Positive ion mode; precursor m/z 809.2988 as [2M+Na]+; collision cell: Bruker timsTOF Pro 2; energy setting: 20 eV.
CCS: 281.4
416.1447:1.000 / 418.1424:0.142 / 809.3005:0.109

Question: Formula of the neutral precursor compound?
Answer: C19H27N3O2S2
